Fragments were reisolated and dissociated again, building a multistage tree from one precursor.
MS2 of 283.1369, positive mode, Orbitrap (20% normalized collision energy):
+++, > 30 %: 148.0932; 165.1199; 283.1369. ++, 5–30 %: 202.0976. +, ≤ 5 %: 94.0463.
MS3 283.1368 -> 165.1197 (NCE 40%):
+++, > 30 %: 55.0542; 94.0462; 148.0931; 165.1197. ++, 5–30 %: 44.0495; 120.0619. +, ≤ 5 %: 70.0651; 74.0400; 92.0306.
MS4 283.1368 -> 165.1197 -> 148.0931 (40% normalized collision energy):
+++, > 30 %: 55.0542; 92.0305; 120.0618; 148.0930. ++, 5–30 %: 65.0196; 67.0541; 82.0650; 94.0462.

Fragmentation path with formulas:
C13H17F2N4O+ -(C6H2N2O)-> C7H15F2N2+ -(H3N)-> C7H12F2N+
Fragmented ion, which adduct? [M+H]+
What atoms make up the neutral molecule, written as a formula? C13H16F2N4O
Write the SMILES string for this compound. N#Cc1ccc(C(=O)NC2CCN(CC(F)F)CC2)[nH]1
